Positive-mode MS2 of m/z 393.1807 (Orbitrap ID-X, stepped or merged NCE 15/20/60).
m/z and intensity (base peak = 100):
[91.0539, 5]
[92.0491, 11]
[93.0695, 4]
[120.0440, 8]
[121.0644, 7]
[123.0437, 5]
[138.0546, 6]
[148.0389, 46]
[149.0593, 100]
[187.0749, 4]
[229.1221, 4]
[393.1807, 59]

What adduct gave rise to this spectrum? [M+H]+
From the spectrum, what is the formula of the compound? C23H24N2O4
Which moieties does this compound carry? amide; benzene ring
Suggested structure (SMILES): NC(=O)c1cccc(C(=O)N2Cc3cc4c(cc3C3(CCCC3)C2)OCCO4)c1
